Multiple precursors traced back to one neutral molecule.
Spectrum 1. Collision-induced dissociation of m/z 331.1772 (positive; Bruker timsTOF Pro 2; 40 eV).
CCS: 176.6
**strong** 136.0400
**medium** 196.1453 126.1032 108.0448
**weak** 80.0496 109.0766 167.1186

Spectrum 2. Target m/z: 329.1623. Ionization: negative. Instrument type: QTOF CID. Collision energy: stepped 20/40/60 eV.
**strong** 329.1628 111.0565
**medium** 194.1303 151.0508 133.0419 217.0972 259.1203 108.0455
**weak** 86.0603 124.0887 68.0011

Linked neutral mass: 330.1699 from 331.1772 as [M+H]+, 330.1696 from 329.1623 as [M-H]-
Q: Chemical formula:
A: C17H22N4O3
Q: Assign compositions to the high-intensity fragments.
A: from the [M-H]- precursor, 217.0972 C12H13N2O2-; 194.1303 C10H16N3O-; 151.0508 C7H7N2O2-; 133.0419 C7H5N2O-; 111.0565 C5H7N2O-
Q: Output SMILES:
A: Cc1ccc(C(=O)N2CCCC(c3noc(C(C)C)n3)C2)c(=O)[nH]1
